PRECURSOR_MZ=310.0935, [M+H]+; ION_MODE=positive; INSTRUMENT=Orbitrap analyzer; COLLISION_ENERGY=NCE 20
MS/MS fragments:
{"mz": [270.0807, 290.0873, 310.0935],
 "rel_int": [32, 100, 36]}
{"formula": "C13H13F2N5S", "groups": "thiophene, pyrazole, pyrimidine", "name": "5-(difluoromethyl)-N-{6-ethylthieno[2,3-d]pyrimidin-4-yl}-1-methyl-1H-pyrazol-4-amine", "smiles": "CCc1cc2c(Nc3cnn(C)c3C(F)F)ncnc2s1"}
